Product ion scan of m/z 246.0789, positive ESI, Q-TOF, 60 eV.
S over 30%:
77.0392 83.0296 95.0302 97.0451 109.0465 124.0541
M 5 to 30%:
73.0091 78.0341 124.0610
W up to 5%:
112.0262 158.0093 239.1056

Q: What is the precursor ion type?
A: [M+H]+
Q: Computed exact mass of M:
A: 245.0713
Q: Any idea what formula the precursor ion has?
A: C11H9FN5O+
Q: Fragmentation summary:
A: 124.0610 C4H6N5+; 109.0465 C7H6F+; 97.0451 C6H6F+; 95.0302 C6H4F+
Q: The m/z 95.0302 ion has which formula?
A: C6H4F+
Q: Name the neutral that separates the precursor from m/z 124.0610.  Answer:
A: C7H3FO
Q: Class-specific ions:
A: 109.0465 = fluorobenzyl
Q: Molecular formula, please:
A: C11H8FN5O
Q: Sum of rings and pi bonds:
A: 10
Q: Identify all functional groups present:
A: amide, nitrile, benzene ring, aryl fluoride
Q: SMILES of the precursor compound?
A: N#Cc1nncn1CC(=O)Nc1ccc(F)cc1
